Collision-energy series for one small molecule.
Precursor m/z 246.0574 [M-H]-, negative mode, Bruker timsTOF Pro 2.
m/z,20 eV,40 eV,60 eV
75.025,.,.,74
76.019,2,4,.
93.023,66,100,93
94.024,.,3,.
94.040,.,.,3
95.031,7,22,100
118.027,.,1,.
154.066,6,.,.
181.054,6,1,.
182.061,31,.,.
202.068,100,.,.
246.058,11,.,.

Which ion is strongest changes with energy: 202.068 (C12H9FNO-) at the low end, 95.031 (C6H4F-) at the high end.
Fragments	202.068 C12H9FNO-; 182.061 C12H8NO-; 95.031 C6H4F-
Formula	C13H10FNO3
Smiles	O=C(O)c1ccc(OCc2ccccc2F)nc1
